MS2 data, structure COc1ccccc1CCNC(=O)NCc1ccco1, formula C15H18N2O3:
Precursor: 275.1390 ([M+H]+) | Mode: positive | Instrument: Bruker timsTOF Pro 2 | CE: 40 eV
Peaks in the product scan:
strong (>30%): 81.0337 [C5H5O+] 105.0702 [C8H9+] 135.0809 [C9H11O+]
medium (5-30%): 77.0387 [C6H5+] 79.0544 [C6H7+] 103.0545 [C8H7+] 120.0575 [C8H8O+]
weak (<5%): 98.0605 [C5H8NO+] 178.0855 [C10H12NO2+]
Ion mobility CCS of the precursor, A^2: 159.4
